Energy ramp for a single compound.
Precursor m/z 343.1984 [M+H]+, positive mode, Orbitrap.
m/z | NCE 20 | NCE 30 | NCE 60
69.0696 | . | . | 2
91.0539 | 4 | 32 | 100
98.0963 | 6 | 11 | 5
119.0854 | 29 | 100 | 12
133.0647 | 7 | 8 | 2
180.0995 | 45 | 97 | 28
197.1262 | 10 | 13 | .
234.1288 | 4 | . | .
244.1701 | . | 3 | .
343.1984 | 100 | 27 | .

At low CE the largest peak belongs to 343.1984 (C18H26F3N2O+); by high CE, 91.0539 (C7H7+) is largest.
1. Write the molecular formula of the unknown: C18H25F3N2O
2. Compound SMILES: CCC(C(=O)NCC1CCN(CC(F)(F)F)CC1)c1ccccc1
